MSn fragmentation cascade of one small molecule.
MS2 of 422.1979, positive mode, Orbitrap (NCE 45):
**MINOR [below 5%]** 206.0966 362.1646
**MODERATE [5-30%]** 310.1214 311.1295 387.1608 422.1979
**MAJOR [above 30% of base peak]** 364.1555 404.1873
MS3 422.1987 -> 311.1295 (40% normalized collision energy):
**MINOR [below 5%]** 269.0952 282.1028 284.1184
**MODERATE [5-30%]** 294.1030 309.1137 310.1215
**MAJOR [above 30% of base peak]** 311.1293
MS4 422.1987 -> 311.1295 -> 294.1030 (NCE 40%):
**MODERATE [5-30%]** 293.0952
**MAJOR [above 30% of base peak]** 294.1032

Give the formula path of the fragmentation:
C26H24N5O+ -(C6H9NO)-> C20H15N4+ -(H3N)-> C20H12N3+
What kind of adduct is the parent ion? [M+H]+
Give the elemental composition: C26H23N5O
Assign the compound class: Organoheterocyclic compounds > Quinolines and derivatives > Phenylquinolines
What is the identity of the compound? Linsitinib
Deduced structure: CC1(O)CC(c2nc(-c3ccc4ccc(-c5ccccc5)nc4c3)c3c(N)nccn23)C1
